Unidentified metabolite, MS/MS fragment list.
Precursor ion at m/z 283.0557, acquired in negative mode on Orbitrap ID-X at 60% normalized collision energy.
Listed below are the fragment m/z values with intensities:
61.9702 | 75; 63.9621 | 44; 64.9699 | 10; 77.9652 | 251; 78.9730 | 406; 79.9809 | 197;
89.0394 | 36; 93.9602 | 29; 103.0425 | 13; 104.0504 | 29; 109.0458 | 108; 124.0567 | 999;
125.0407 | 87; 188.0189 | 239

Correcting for [M-H]-, the parent compound comes out at 283.0557 + 1.0073 = 284.0630 Da.
Accurate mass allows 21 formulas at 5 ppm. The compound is C12H13FN2O3S (-0.4 ppm, 7 rings plus double bonds).
Taking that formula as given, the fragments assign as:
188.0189 C7H7FNO2S-, loss of C5H5NO
109.0458 C7H6F-, loss of C5H6N2O3S
89.0394 C7H5-, loss of C5H7FN2O3S
79.9809 H2NO2S-, loss of C12H10FNO
78.9730 HNO2S-, loss of C12H11FNO
77.9652 NO2S-, loss of C12H12FNO
63.9621 O2S-, loss of C12H12FN2O
61.9702 NOS-, loss of C12H12FNO2
Fragment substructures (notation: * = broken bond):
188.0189 *NS(=O)(=O)c1cccc(F)c1C
109.0458 *c1cccc(F)c1C
89.0394 *c1cccc(*)c1C
79.9809 *NS(*)(=O)=O
In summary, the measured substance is Cc1c(F)cccc1S(=O)(=O)NCCc1cnoc1, of composition C12H13FN2O3S.
